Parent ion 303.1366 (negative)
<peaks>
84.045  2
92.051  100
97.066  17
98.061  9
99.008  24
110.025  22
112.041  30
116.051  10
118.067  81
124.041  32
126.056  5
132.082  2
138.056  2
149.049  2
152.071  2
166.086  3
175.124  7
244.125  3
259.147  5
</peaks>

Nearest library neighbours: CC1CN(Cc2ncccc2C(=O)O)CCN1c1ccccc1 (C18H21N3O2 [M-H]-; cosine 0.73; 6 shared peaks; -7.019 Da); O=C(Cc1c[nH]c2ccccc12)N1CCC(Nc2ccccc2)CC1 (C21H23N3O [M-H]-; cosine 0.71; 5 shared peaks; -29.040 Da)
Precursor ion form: [M-H]-
Formula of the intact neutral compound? C16H20N2O4
Can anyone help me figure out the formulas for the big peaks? 124.041 C6H6NO2-; 118.067 C8H8N-; 92.051 C6H6N-
From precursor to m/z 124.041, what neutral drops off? C10H13NO2
What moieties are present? carboxylic acid, amide, lactam, benzene ring
Structure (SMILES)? CN(C(=O)CCC(=O)O)C1CCCN(c2ccccc2)C1=O
Instrument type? Bruker timsTOF Pro 2
Collision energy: 40 eV
CCS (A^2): 174.9
